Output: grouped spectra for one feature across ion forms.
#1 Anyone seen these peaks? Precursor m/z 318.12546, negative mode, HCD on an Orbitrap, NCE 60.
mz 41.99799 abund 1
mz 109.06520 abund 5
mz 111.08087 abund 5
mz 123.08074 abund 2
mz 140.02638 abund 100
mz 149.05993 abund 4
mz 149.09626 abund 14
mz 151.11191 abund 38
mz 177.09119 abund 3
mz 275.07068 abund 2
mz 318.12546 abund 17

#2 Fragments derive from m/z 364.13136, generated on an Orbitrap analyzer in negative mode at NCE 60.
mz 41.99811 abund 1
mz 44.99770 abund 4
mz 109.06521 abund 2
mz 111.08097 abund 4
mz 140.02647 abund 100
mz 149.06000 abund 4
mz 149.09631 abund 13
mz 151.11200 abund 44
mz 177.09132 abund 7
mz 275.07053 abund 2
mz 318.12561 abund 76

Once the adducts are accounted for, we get 319.1327 from 318.12546 as [M-H]-, 319.1332 from 364.13136 as [M+HCOO]-.
FORMULA: C18H22ClNO2
FRAGMENTS: from the [M+HCOO]- precursor, 318.12561 C18H21ClNO2-, 177.09132 C11H13O2-, 151.11200 C10H15O-, 149.09631 C10H13O-, 140.02647 C7H7ClN-
SMILES: Cc1ccc(NC(=O)C23CCC(C)(C(=O)C2)C3(C)C)cc1Cl
